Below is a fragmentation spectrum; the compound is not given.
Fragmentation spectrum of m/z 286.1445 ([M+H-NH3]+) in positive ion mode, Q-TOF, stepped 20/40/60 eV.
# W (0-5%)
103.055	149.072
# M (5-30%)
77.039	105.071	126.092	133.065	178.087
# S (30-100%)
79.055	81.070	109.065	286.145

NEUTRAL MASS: 302.1630
PRECURSOR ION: C17H20NO3+
FRAGMENTS: 133.065 C9H9O+; 126.092 C7H12NO+; 109.065 C7H9O+; 81.070 C6H9+; 79.055 C6H7+
DIAGNOSTIC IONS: 77.039 = phenyl
FORMULA: C17H22N2O3
RDBE: 8
GROUPS: amide; benzene ring
SMILES: NC(=O)C1CCCCC1NC(=O)C1CCOc2ccccc21
